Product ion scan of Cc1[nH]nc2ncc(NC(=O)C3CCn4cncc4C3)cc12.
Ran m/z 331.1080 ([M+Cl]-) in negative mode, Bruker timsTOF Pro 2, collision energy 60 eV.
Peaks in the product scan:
minor, up to 5%: 172.038 | moderate, 5 to 30%: 188.084 145.053 [C7H5N4-] 106.042 | major, over 30%: 147.068 [C7H7N4-] 132.045 [C8H6NO-] 106.039 [C5H4N3-] 105.032
